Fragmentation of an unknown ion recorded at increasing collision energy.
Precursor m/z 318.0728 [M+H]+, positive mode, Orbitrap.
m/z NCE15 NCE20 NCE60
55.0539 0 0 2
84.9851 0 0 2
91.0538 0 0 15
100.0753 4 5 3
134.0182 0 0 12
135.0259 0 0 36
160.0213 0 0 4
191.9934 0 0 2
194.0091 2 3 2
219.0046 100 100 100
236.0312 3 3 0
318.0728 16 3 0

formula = C15H15N3OS2
smiles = O=C(NC(=S)Nc1nc(-c2ccccc2)cs1)C1CCC1
